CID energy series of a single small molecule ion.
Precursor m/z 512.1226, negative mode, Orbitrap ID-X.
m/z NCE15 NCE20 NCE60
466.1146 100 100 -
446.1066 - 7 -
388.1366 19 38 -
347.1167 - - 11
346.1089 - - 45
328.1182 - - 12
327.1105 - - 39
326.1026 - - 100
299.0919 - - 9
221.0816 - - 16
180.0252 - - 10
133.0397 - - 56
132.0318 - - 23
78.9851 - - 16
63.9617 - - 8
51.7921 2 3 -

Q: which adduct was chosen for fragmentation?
[M+HCOO]-
What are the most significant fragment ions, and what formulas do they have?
466.1146 C20H19F3N5O3S-
Deduce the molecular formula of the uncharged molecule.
C20H20F3N5O3S
Best-matching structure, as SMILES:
CN(c1cccc(CNc2nc(Nc3ccc(O)cc3)ncc2C(F)(F)F)c1)S(C)(=O)=O
